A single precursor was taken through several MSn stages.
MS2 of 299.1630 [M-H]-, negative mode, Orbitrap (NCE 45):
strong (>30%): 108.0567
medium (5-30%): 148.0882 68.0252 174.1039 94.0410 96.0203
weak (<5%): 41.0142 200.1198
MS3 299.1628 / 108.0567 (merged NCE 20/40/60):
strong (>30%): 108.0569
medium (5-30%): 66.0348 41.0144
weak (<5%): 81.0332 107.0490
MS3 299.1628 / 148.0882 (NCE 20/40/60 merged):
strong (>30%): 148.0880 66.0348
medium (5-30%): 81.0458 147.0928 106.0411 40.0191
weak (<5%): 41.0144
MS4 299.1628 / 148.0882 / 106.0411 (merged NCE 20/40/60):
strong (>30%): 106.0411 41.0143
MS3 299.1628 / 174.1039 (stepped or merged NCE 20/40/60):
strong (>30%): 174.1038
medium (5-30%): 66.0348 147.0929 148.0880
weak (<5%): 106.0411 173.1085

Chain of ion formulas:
C15H19N6O-, minus C10H13N3O gives C5H6N3-
C15H19N6O-, minus C7H9N3O gives C8H10N3-, minus C3H6 gives C5H4N3-
C15H19N6O-, minus C5H7N3O gives C10H12N3-
Formula: C15H20N6O
Smiles: Cc1cc(NCC2CCC(c3ncn[nH]3)O2)nc(C2CC2)n1
